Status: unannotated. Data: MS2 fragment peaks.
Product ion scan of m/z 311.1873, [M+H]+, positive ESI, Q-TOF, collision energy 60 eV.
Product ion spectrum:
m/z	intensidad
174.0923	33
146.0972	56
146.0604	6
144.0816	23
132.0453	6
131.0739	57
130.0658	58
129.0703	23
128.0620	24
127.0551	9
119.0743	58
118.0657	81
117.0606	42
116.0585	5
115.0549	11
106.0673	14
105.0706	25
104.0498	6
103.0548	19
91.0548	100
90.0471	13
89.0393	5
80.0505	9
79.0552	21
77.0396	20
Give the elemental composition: C18H22N4O. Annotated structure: CC(C)c1nccc(NCc2cccc(N3CCCC3=O)c2)n1.
